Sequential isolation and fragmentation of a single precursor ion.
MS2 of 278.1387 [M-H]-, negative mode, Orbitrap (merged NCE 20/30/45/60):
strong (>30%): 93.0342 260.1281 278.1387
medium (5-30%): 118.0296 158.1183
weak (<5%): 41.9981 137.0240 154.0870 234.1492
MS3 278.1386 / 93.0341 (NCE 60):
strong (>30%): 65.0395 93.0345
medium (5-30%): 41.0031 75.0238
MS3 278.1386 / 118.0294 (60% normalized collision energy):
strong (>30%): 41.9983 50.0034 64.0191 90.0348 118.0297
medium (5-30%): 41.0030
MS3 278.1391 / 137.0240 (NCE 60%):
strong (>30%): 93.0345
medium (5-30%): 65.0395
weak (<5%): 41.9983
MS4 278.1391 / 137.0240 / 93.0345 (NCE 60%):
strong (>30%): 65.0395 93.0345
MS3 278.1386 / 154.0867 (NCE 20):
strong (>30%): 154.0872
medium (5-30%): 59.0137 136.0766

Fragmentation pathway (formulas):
C15H20NO4-, minus C9H15NO3 gives C6H5O-
C15H20NO4-, minus C8H16O3 gives C7H4NO-
1. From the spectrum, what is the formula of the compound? C15H21NO4
2. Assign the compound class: Benzenoids > Benzene and substituted derivatives > Benzoic acids and derivatives
3. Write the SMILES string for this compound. O=C(O)CCCCCCCNC(=O)c1ccccc1O
4. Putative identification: Salcaprozic acid
